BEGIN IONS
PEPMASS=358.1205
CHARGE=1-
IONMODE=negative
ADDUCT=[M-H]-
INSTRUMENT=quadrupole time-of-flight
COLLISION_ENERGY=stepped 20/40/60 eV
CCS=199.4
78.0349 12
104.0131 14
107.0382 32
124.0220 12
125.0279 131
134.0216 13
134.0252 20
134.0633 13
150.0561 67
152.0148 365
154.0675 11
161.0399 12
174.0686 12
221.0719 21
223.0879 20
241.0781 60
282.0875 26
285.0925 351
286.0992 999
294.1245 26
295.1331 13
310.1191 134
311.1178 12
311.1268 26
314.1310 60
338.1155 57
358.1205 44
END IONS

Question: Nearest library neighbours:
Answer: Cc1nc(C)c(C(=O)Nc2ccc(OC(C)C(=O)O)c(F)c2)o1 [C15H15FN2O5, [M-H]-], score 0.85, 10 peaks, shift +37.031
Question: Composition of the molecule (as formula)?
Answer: C18H18FN3O4
Question: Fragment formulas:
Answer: 338.1155 C18H16N3O4-; 314.1310 C17H17FN3O2-; 310.1191 C17H16N3O3-; 241.0781 C14H10FN2O-; 152.0148 C7H3FNO2-; 150.0561 C8H8NO2-; 125.0279 C6H4FNO-; 107.0382 C6H5NO-
Question: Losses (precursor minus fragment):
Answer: FH (hydrogen fluoride) to 338.1155; CO2 (carbon dioxide) to 314.1310
Question: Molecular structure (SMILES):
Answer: CC(Oc1ccc(NC(=O)C2CCc3ncncc3C2)cc1F)C(=O)O
